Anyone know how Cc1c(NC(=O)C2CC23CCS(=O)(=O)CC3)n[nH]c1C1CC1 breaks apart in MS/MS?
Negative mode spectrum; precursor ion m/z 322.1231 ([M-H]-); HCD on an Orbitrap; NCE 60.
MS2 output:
strong (>30%): 63.9619 [O2S-] 136.0874 [C7H10N3-]
medium (5-30%): 64.9697 [HO2S-] 162.0665 [C8H8N3O-]
